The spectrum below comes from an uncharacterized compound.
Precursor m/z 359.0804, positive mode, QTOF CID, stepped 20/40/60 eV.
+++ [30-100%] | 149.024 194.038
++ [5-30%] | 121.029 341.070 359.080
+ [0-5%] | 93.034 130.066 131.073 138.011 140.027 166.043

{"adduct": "[M+H]+", "formula": "C18H15ClN2O4", "smiles": "O=C(O)c1cccc(C(=O)NC2CCN(c3cccc(Cl)c3)C2=O)c1", "name": "3-{[1-(3-chlorophenyl)-2-oxopyrrolidin-3-yl]carbamoyl}benzoic acid"}
